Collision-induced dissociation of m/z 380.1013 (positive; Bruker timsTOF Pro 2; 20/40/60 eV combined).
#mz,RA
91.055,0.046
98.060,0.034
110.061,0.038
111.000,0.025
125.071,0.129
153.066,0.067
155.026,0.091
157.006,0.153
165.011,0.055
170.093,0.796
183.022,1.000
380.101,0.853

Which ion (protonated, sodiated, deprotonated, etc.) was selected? [M+H]+. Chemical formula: C17H18ClN3O5. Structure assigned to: 8-[2-(8-chloro-2,3-dihydro-1,4-benzodioxin-6-yl)acetyl]-1,3,8-triazaspiro[4.5]decane-2,4-dione. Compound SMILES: O1CCOc2cc(CC(=O)N3CCC4(CC3)NC(=O)NC4=O)cc(Cl)c21.
